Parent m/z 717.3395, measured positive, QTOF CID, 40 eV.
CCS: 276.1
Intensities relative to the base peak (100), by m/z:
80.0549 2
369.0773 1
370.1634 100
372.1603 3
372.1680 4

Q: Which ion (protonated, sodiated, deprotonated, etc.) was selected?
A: [2M+Na]+
Q: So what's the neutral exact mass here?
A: 347.1746
Q: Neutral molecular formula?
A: C20H21N5O
